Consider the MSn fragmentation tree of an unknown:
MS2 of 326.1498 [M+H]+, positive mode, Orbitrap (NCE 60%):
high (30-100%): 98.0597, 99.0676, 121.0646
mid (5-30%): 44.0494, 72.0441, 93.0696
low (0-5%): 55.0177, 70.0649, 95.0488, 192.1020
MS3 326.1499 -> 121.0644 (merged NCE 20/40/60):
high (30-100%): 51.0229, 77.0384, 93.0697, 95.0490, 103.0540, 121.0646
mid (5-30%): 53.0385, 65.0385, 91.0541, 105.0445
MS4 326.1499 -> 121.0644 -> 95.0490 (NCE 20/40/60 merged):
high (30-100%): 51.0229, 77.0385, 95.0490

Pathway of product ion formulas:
C18H20N3O3+ -(C10H11N3O2)-> C8H9O+ -(C2H2)-> C6H7O+
formula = C18H19N3O3
smiles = CC(Oc1ccccc1)C(=O)NCCn1cc(-c2ccoc2)cn1
